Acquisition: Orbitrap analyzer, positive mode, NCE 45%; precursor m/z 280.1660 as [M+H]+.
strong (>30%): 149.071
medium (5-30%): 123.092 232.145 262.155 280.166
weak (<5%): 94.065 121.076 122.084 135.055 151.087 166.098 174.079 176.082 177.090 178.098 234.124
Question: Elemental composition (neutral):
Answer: C14H21N3O3
Question: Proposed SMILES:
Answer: N(C)(C)c1ccc(C(=O)NCC2(O)CCOCC2)cn1
